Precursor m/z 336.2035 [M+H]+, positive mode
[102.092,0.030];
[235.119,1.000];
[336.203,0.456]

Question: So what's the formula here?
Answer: C16H25N5O3
Question: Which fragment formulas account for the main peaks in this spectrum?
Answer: 235.119 C11H15N4O2+, 102.092 C5H12NO+
Question: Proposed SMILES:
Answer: COCC1CCN1C(=O)NC1CCCN(Cc2nccn2C)C1=O
Question: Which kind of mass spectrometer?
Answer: Bruker timsTOF Pro 2
Question: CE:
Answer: 20 eV
Question: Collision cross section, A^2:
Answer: 177.5
